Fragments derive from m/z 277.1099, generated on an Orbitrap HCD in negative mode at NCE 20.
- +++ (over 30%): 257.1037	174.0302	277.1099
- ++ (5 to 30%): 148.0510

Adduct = [M-H]-
Candidate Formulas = C8H16ClFN8 (+0.5 ppm), C16H14N4O (+1.5 ppm), C8H15F5N4O (+2.1 ppm), C13H15FN4O2 (-2.6 ppm), C14H19N2O2P (-4.5 ppm); 10 CHNOPSFCl formulas within 5 ppm
Formula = C13H15FN4O2
Neutral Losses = FH (hydrogen fluoride) to 257.1037
Smiles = O=C1NCc2cc(NC(=O)N3CCCC(F)C3)cnc21
